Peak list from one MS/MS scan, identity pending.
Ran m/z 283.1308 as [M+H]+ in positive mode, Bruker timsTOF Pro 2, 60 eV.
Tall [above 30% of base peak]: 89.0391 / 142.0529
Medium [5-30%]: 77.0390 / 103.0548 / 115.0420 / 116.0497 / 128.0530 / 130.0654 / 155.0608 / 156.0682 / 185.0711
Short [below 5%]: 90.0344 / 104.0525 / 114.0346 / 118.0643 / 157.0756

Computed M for [M+H]+: 283.1308 - 1.0073 = 282.1235
How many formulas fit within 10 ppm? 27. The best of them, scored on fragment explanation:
C11H15FN6O2 -1.9 ppm, 87%
C14H14N6O +2.2 ppm, 97%
C11H18N6OS -9.8 ppm, 90%
The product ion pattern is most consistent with C14H14N6O (mass error +2.2 ppm, RDBE 11).
Diagnostic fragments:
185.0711 C11H9N2O+, loss of C3H6N4
156.0682 C10H8N2+, loss of C4H7N4O
155.0608 C10H7N2+, loss of C4H8N4O
142.0529 C9H6N2+, loss of C5H9N4O
77.0390 C6H5+, loss of C8H10N6O; phenyl
With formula C14H14N6O, the structure that explains the spectrum is Cc1cc(C(=O)Nc2nncn2C)nn1-c1ccccc1.
